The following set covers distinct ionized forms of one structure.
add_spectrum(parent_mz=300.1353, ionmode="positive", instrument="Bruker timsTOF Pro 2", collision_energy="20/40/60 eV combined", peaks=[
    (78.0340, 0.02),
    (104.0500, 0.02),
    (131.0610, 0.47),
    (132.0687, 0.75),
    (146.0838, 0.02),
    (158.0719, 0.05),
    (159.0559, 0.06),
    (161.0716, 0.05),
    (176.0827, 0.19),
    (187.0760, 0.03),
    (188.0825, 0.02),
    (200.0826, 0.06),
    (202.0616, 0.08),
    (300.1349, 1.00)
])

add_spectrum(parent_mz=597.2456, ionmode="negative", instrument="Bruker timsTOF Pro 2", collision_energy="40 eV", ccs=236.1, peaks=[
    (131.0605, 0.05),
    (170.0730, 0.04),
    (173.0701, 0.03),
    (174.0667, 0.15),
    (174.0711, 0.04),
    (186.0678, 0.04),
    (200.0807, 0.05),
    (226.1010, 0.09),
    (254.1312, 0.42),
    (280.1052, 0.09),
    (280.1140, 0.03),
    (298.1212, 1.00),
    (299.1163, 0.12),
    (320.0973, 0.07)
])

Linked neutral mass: 299.1280 from 300.1353 as [M+H]+, 299.1264 from 597.2456 as [2M-H]-
Which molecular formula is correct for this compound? C16H17N3O3. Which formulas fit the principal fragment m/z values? from the [2M-H]- precursor, 298.1212 C16H16N3O3-, 254.1312 C15H16N3O-, 174.0667 C9H8N3O-, 170.0730 C10H8N3-, 131.0605 C8H7N2-. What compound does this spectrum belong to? (1RS,1'RS&,2RS,2'RS&)-2'-{2-methylimidazo[1,2-a]pyridine-6-amido}-[1,1'-bi(cyclopropane)]-2-carboxylic acid. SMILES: c12ccc(C(=O)NC3CC3C3CC3C(=O)O)cn1cc(C)n2.
